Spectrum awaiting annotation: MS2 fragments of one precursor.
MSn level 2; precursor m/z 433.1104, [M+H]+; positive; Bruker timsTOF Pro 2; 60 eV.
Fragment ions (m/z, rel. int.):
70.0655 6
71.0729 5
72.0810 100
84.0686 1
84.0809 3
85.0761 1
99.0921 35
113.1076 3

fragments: 99.0921 C5H11N2+, 72.0810 C4H10N+, 71.0729 C4H9N+, 70.0655 C4H8N+
formula: C20H21ClN4O3S
rdbe: 12
groups: amide; tertiary amine; nitrile; sulfonamide; benzene ring; piperazine; aryl chloride
smiles: CCN1CCN(S(=O)(=O)c2ccc(Cl)c(C(=O)Nc3cccc(C#N)c3)c2)CC1
name: 2-chloro-N-(3-cyanophenyl)-5-[(4-ethylpiperazin-1-yl)sulfonyl]benzamide
